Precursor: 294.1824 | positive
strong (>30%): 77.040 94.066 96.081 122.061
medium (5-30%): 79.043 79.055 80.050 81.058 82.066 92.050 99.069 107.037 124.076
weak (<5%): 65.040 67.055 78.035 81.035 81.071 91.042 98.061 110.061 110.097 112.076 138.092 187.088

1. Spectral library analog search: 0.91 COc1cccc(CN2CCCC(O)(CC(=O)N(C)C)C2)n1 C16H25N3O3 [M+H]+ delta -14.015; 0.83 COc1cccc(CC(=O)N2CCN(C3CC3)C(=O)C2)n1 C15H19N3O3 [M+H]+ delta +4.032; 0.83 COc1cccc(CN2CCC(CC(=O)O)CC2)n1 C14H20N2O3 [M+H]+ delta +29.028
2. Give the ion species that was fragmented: [M+H]+
3. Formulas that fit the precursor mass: C15H23N3O3 (+4.0 ppm), C13H20FN7 (-4.4 ppm), C15H23F4N (-5.2 ppm); 14 CHNOPSFCl formulas within 10 ppm
4. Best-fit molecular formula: C15H23N3O3
5. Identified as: 2-{3-hydroxy-1-[(6-methoxypyridin-2-yl)methyl]piperidin-3-yl}-N-methylacetamide
6. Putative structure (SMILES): CNC(=O)CC1(O)CCCN(Cc2cccc(OC)n2)C1
7. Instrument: Bruker timsTOF Pro 2
8. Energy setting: 60 eV
9. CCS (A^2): 166.6
